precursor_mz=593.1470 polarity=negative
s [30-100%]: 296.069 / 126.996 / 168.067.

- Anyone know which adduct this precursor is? [2M-H]-
- Mass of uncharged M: 297.0768
- Neutral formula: C14H16ClNO4
- Annotate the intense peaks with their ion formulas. 296.069 C14H15ClNO4-; 168.067 C8H10NO3-; 126.996 C6H4ClO-
- In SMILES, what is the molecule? c1cccc(OCCCC(=O)NC2(C(=O)O)CC2)c1Cl
- Which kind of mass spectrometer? Bruker timsTOF Pro 2
- Which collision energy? 20/40/60 eV combined
- CCS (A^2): 234.1
